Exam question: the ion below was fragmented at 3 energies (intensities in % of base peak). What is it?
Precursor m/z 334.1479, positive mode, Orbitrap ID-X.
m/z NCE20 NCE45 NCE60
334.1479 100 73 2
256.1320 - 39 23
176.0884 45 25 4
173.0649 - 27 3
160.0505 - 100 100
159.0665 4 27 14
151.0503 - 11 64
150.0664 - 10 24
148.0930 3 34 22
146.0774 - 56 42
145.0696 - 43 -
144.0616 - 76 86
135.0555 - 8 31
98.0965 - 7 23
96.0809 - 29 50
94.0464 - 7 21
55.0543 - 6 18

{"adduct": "[M+H]+", "formula": "C16H17F2N5O", "smiles": "FC(F)CN1CCC(c2nc(-c3ccn4cncc4c3)no2)CC1", "name": "1-(2,2-difluoroethyl)-4-(3-{imidazo[1,5-a]pyridin-7-yl}-1,2,4-oxadiazol-5-yl)piperidine"}
